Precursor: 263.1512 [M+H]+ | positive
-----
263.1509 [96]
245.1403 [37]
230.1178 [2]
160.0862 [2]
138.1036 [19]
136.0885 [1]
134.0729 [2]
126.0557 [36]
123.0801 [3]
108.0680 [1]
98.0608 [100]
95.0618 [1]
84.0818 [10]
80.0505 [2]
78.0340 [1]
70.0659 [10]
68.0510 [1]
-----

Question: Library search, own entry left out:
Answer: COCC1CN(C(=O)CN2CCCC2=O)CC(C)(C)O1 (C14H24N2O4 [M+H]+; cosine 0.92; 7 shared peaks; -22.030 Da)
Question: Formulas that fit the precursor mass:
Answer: C11H23N2O3P (-2.7 ppm), C13H18N4O2 (+3.6 ppm), C8H18F4N4O (+8.6 ppm), C10H22N4O2S (-9.2 ppm); 9 CHNOPSFCl formulas within 10 ppm
Question: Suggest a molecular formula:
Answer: C13H18N4O2
Question: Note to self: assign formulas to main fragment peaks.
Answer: 245.1403 C13H17N4O+; 138.1036 C7H12N3+; 126.0557 C6H8NO2+; 98.0608 C5H8NO+; 84.0818 C5H10N+; 70.0659 C4H8N+
Question: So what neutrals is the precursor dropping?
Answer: H2O (water) to 245.1403
Question: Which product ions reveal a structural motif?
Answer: 70.0659 = pyrrolinium (proline/pyrrolidine immonium)
Question: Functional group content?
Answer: amide; lactam; pyridine
Question: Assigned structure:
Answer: CN(C)c1ncccc1NC(=O)CN1CCCC1=O
Question: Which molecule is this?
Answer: N-[2-(dimethylamino)pyridin-3-yl]-2-(2-oxopyrrolidin-1-yl)acetamide
Question: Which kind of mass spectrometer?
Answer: Bruker timsTOF Pro 2
Question: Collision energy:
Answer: stepped 20/40/60 eV
Question: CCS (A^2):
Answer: 156.4
